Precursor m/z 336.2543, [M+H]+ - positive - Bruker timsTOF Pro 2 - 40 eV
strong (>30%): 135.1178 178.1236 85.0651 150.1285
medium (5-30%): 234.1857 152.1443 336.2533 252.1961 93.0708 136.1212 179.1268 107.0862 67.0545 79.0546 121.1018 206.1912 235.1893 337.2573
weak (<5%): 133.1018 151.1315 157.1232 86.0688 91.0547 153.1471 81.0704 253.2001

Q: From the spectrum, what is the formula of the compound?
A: C20H33NO3
Q: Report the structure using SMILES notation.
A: CC(C)C(OCC1CCCO1)C(=O)N1CC2CC3CC(C2)CC1C3
